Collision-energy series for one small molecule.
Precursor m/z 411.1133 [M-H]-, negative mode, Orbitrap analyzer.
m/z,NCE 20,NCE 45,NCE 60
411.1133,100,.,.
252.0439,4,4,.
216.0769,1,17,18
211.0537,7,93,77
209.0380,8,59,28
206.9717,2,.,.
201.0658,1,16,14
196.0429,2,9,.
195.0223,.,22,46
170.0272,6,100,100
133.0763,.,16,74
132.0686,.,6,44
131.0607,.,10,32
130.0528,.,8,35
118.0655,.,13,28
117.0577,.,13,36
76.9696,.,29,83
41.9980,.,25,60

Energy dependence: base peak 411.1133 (C20H19N4O4S-) at low CE -> 170.0272 (C7H8NO2S-) at high CE.
Fragments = 211.0537 C9H11N2O2S-, 209.0380 C9H9N2O2S-, 195.0223 C8H7N2O2S-, 170.0272 C7H8NO2S-, 133.0763 C8H9N2-, 132.0686 C8H8N2-, 131.0607 C8H7N2-, 130.0528 C8H6N2-
Formula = C20H20N4O4S
Smiles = CC(=NNC(=O)c1c(-c2ccccc2)noc1C)c1ccc(NS(C)(=O)=O)cc1
